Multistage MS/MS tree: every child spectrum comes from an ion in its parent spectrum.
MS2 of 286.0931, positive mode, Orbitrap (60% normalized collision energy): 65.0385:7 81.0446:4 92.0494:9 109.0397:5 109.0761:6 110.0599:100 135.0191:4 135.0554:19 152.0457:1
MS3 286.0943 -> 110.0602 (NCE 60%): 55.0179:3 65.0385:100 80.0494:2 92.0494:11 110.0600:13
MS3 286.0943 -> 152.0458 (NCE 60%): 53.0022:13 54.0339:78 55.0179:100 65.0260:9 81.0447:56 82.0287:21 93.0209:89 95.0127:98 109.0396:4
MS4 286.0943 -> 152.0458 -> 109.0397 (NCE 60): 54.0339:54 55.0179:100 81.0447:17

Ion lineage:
C13H12N5O3+ -(C7H6N2O)-> C6H6N3O2+ -(CHNO)-> C5H5N2O+
Adduct	[M+H]+
Formula	C13H11N5O3
Smiles	C(NC(=O)Nc1nnc(-c2ccco2)o1)c1ccccn1
